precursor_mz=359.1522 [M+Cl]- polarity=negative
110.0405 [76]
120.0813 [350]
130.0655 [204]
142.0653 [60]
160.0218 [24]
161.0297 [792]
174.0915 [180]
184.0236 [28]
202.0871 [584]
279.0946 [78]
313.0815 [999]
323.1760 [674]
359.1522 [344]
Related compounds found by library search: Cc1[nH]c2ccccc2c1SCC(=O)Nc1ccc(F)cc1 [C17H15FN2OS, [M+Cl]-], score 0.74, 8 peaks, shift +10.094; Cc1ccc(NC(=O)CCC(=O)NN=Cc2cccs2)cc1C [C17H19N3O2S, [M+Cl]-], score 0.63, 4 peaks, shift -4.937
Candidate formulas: C15H24F4N2O (+1.0 ppm), C20H24N2O2 (-3.0 ppm), C13H29N2O5P (+4.3 ppm); 13 CHNOPSFCl formulas within 5 ppm
Based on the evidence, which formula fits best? C20H24N2O2
Key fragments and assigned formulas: 323.1760 C20H23N2O2-; 202.0871 C12H12NO2-; 174.0915 C11H12NO-; 142.0653 C10H8N-; 130.0655 C9H8N-; 120.0813 C8H10N-
Which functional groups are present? amide; benzene ring
2D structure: Cc1cc(C)cc(NC(=O)CCC(=O)Nc2cc(C)cc(C)c2)c1
Which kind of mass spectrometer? Orbitrap ID-X
Which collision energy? NCE 15/20/60 merged
